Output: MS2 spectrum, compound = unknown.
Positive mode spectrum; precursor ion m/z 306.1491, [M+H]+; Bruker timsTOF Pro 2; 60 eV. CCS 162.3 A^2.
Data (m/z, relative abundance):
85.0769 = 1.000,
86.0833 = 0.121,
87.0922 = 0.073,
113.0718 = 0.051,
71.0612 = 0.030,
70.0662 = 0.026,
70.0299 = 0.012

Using [M+H]+, the arithmetic 306.1491 - 1.0073 gives 305.1418 Da for M.
Elemental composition C12H23N3O4S (+2.9 ppm, RDBE 3), picked from 28 formulas within 10 ppm.
The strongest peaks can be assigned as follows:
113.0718 C5H9N2O+, loss of C7H15NO3S
87.0922 C4H11N2+, loss of C8H13NO4S
85.0769 C4H9N2+, loss of C8H15NO4S
On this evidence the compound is 4-(ethanesulfonyl)-N-(oxan-4-yl)piperazine-1-carboxamide (C12H23N3O4S), SMILES CCS(=O)(=O)N1CCN(C(=O)NC2CCOCC2)CC1.
